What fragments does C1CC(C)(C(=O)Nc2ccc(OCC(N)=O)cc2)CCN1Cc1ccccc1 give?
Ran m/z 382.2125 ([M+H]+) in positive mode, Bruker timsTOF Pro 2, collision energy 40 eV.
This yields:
m_z=91.0549 | relInt=100 / m_z=96.0816 | relInt=19 / m_z=98.0974 | relInt=14 / m_z=126.0924 | relInt=8 / m_z=188.1441 | relInt=5
m_z=216.1393 | relInt=3 / m_z=275.1399 | relInt=6 / m_z=382.2134 | relInt=6
